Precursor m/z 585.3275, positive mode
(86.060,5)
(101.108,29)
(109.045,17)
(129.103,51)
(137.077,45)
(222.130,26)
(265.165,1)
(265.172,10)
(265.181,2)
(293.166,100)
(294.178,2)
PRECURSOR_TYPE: [2M+H]+
neutral_monoisotopic_mass: 292.1587
What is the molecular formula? C16H21FN2O2
Annotate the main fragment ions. 293.166 C16H22FN2O2+; 129.103 C6H13N2O+; 109.045 C7H6F+; 101.108 C5H13N2+; 86.060 C4H8NO+
Proper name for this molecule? 4-[2-(4-fluorophenyl)butanoyl]-3-methyl-1,4-diazepan-2-one
Best-matching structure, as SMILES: CCC(C(=O)N1CCCNC(=O)C1C)c1ccc(F)cc1
Instrument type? Bruker timsTOF Pro 2
Which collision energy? stepped 20/40/60 eV
CCS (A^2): 235.8
